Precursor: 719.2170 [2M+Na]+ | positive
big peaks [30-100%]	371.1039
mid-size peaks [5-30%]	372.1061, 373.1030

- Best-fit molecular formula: C17H20N2O4S
- MS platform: Bruker timsTOF Pro 2
- Which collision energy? 40 eV
- Collision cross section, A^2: 259.0
